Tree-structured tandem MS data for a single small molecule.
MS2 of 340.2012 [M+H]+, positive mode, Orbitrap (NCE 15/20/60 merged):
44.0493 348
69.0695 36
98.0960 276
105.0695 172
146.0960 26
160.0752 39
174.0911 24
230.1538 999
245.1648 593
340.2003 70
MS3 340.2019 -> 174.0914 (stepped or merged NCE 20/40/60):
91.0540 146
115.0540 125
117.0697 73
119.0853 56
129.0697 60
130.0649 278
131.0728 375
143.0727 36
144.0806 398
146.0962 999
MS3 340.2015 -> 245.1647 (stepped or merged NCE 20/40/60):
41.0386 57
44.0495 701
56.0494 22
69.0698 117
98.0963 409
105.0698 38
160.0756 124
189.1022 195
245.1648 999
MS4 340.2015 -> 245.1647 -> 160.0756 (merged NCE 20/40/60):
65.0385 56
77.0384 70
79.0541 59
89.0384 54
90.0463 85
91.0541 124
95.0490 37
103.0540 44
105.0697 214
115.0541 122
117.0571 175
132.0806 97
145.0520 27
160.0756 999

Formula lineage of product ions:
C20H26N3O2+ -(C9H14N2O)-> C11H12NO+
Q: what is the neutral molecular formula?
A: C20H25N3O2
Q: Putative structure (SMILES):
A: Cc1ccc(CC(=O)N2CCCC(COc3ncc(C)cn3)C2)cc1
